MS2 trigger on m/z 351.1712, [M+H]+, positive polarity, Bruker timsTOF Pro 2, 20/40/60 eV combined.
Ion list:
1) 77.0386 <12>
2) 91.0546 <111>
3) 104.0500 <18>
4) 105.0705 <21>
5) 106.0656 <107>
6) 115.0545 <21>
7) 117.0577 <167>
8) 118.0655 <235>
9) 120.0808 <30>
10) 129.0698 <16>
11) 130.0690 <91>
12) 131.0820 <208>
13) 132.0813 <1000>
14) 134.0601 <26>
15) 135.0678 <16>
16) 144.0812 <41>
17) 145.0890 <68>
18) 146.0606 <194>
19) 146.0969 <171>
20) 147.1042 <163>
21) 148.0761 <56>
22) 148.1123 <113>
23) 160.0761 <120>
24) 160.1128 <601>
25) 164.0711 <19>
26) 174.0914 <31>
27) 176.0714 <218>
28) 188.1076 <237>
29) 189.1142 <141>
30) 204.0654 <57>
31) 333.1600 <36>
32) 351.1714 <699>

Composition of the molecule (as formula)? C21H22N2O3
For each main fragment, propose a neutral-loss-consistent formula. 188.1076 C12H14NO+; 176.0714 C10H10NO2+; 160.1128 C11H14N+; 132.0813 C9H10N+; 118.0655 C8H8N+
Sum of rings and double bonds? 12
SMILES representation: CC1CCc2ccccc2N1C(=O)COc1ccc2c(c1)NC(=O)CC2
